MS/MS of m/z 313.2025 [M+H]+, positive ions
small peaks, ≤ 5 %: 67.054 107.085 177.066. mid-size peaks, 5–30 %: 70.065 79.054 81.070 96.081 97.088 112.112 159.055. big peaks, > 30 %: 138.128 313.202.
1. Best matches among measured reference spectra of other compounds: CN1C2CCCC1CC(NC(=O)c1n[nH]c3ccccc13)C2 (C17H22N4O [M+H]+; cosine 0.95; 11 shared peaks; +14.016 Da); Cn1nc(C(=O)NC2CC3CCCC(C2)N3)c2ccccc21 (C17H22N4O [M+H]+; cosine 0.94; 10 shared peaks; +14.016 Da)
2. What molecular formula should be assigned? C18H24N4O
3. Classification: Organoheterocyclic compounds > Benzopyrazoles > Indazoles
4. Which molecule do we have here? granisetron
5. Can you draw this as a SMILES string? CN1C2CCCC1CC(NC(=O)c1nn(C)c3ccccc13)C2
6. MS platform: Orbitrap ID-X, MSn scans merged into one pseudo-MS2
7. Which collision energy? merged NCE 20/40/45/60
